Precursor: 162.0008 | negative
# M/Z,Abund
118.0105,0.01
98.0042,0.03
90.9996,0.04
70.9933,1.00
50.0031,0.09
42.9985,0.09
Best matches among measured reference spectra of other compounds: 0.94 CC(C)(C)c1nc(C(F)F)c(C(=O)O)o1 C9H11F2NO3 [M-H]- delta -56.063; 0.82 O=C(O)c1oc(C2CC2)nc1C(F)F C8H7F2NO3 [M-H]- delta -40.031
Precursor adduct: [M-H]-
Q: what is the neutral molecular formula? C5H3F2NO3
How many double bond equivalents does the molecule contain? 4
What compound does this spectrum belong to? 4-(difluoromethyl)-1,3-oxazole-5-carboxylic acid
Best-matching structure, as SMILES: O=C(O)c1ocnc1C(F)F
Which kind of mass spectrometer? Orbitrap ID-X
Energy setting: NCE 60%
